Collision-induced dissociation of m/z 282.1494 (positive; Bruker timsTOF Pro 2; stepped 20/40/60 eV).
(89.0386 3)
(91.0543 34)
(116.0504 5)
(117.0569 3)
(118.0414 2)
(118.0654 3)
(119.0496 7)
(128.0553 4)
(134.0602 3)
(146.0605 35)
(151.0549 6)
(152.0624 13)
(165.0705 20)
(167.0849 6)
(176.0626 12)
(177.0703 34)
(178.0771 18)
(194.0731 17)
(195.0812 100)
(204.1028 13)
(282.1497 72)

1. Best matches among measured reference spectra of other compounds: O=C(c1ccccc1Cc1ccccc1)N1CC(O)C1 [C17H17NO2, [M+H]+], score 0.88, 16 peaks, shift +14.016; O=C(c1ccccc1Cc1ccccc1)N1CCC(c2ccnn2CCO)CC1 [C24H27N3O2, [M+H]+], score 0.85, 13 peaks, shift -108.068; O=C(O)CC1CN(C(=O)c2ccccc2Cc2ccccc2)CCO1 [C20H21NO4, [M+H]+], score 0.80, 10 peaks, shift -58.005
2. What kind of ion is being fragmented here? [M+H]+
3. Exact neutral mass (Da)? 281.1416
4. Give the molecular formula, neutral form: C18H19NO2
5. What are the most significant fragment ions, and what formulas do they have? 195.0812 C14H11O+; 177.0703 C14H9+; 165.0705 C13H9+; 146.0605 C9H8NO+; 91.0543 C7H7+
6. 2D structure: O=C(c1ccccc1Cc1ccccc1)N1CC(CO)C1
